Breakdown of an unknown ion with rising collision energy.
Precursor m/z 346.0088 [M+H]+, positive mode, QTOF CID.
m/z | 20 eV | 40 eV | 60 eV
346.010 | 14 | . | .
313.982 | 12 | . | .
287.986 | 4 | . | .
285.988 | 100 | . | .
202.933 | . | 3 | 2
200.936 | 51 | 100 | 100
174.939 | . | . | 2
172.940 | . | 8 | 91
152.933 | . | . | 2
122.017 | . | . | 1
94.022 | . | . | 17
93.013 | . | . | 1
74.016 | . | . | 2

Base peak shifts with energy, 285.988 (C11H10BrFNO2+) first, then 200.936 (C7H3BrFO+) at the top of the ramp.
Q: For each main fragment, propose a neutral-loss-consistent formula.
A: 313.982 C12H10BrFNO3+; 285.988 C11H10BrFNO2+; 200.936 C7H3BrFO+; 172.940 C6H3BrF+; 94.022 C6H3F+
Q: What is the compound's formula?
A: C13H13BrFNO4
Q: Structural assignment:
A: COC(=O)C1CC(O)CN1C(=O)c1cc(Br)ccc1F
